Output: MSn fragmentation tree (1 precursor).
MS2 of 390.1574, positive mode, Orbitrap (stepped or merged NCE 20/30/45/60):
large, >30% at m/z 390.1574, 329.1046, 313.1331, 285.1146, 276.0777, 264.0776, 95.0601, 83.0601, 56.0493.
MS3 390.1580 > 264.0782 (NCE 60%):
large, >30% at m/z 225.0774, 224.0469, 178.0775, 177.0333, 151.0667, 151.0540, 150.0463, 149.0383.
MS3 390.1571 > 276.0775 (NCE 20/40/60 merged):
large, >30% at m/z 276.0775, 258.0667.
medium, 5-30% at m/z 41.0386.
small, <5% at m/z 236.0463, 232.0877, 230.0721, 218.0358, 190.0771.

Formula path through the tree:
C18H21FN5O4+ -(C6H10N2O)-> C12H11FN3O3+
C18H21FN5O4+ -(C5H10N2O)-> C13H11FN3O3+
adduct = [M+H]+
formula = C18H20FN5O4
smiles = C(=O)(O)c1cn(C2CC2)c2nc(N3CC(=NOC)C(CN)C3)c(F)cc2c1=O
name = Gemifloxacin
